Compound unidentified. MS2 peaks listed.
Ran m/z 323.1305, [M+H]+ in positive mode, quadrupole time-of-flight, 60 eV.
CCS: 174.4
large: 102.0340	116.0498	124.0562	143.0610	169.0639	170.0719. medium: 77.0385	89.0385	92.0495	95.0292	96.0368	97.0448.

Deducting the [M+H]+ adduct from the precursor gives 323.1305 - 1.0073 = 322.1232 Da.
Of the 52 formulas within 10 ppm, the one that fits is C18H15FN4O (+0.7 ppm, RDBE 13).
Assigned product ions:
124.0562 C7H7FN+, loss of C11H9N3O
116.0498 C8H6N+, loss of C10H10FN3O
102.0340 C7H4N+, loss of C11H12FN3O
96.0368 C6H5F+, loss of C12H11N4O
92.0495 C6H6N+, loss of C12H10FN3O
Give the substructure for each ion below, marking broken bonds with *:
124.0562 *N(C)c1ccc(F)cc1
102.0340 *c1ccc(N(*)C)cc1
96.0368 *c1ccc(F)cc1
92.0495 *Nc1cccc(*)c1
Match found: C18H15FN4O / CN(C(=O)c1cccc(Nc2cnccn2)c1)c1ccc(F)cc1
